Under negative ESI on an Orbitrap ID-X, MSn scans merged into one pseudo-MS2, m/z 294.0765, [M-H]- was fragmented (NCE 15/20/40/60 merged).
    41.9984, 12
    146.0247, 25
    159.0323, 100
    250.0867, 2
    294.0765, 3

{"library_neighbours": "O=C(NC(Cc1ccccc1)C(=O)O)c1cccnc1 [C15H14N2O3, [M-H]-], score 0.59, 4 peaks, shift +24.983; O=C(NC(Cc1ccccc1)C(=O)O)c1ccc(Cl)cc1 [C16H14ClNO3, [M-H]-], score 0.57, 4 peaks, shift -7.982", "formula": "C17H13NO4", "precursor_ion": "C17H12NO4-", "fragments": "159.0323 C9H5NO2-; 146.0247 C8H4NO2-; 41.9984 CNO-", "diagnostic_ions": "41.9984 = cyanate", "class": "Organic acids and derivatives / Carboxylic acids and derivatives", "smiles": "O=C(O)C(Cc1ccccc1)N1C(=O)c2ccccc2C1=O"}
